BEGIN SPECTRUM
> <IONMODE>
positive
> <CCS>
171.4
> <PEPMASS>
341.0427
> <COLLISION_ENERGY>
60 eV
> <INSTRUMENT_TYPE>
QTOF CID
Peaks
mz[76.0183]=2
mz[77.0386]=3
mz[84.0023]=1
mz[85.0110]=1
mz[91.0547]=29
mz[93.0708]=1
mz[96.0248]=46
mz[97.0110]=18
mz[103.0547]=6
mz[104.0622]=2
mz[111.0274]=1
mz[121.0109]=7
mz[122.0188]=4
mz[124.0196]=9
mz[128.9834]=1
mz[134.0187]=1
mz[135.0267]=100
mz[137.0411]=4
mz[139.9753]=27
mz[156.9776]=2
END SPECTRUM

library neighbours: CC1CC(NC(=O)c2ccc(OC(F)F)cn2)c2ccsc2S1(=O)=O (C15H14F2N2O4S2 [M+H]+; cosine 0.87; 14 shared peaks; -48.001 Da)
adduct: [M+H]+
neutral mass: 340.0352
candidate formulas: C14H13FN2O3S2 (+0.8 ppm), C16H12Cl2F2N2 (+2.5 ppm), C8H18ClO10P (+8.3 ppm); 136 CHNOPSFCl formulas within 10 ppm
formula: C14H13FN2O3S2
fragments: 139.9753 C6H4S2+; 135.0267 C8H7S+; 124.0196 C6H3FNO+; 97.0110 C5H5S+; 96.0248 C5H3FN+
smiles: CC1CC(NC(=O)c2ccc(F)cn2)c2ccsc2S1(=O)=O
